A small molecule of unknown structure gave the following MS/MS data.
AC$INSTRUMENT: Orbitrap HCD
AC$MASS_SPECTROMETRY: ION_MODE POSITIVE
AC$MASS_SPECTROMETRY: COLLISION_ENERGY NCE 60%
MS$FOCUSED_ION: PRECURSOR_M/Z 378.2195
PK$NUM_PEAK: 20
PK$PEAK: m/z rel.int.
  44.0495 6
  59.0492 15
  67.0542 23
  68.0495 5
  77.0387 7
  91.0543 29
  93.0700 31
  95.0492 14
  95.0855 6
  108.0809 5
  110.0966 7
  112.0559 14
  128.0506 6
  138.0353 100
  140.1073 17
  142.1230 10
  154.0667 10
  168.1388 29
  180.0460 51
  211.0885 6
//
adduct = [M+H]+
formula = C20H28FN3O3
smiles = Fc1cc(C(=O)N(C)C2CC3CCC(C2)N3CCOC)ccc1NC(C)=O
